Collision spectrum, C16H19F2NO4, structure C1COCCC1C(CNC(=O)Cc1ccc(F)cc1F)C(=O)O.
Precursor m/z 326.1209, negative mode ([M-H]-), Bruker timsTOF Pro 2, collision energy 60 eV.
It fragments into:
strong (>30%): 172.0978 [C8H14NO3-] 150.0362 [C8H5FNO-] 127.0362 [C7H5F2-]
medium (5-30%): 149.0285 [C8H4FNO-] 143.0707 [C7H11O3-] 107.0309 102.0354 87.0239 [C7H3-]
weak (<5%): 153.0159 [C8H3F2O-]
Ion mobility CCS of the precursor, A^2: 175.3
